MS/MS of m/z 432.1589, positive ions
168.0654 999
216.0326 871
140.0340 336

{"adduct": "[M+H]+", "neutral_mass": "431.1515", "formula": "C21H25N3O5S", "smiles": "CCOC(=O)c1cc(S(=O)(=O)N2CCCC2C(=O)N2CCc3ccccc32)cn1C", "name": "ETHYL 4-{[2-(2,3-DIHYDRO-1H-INDOLE-1-CARBONYL)PYRROLIDIN-1-YL]SULFONYL}-1-METHYL-1H-PYRROLE-2-CARBOXYLATE", "instrument": "Orbitrap ID-X", "collision_energy": "60% (normalized)"}
